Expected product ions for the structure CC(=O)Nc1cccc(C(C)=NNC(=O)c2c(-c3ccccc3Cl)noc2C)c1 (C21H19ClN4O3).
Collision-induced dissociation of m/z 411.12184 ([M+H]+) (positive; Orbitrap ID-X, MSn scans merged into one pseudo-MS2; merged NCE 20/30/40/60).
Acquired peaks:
strong (>30%): 178.00531 [C9H5ClNO+] 150.01033 [C8H5ClN+] 75.02278 [C6H3+]
medium (5-30%): 122.99941 411.12210 [C21H20ClN4O3+] 175.08647 [C10H11N2O+] 139.00559 220.01585 [C11H7ClNO2+] 129.01001 65.03839 92.04923 [C6H6N+] 369.11144 [C19H18ClN4O2+] 110.99944 [C6H4Cl+] 114.03366 [C8H4N+]
weak (<5%): 43.01777 [C2H3O+] 72.98380 115.04144 [C8H5N+] 134.05990 [C8H8NO+] 88.03061
